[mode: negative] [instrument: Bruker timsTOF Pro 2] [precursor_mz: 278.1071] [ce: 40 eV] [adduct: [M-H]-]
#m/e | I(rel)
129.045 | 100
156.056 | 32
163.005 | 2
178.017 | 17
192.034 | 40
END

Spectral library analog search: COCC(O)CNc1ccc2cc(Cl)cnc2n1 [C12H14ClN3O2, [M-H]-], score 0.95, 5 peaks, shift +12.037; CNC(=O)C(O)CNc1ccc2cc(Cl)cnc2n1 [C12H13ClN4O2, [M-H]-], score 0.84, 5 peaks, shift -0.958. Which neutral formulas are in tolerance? C10H19FN3O3P (-1.5 ppm), C14H18ClN3O (+1.9 ppm), C9H18ClF4N3 (+6.6 ppm), C9H18FN5O2S (-7.7 ppm); 22 CHNOPSFCl formulas within 10 ppm. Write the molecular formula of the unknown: C14H18ClN3O. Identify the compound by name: 1-[(6-chloro-1,8-naphthyridin-2-yl)amino]-2,3-dimethylbutan-2-ol. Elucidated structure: OC(C)(CNc1ccc2cc(Cl)cnc2n1)C(C)C.
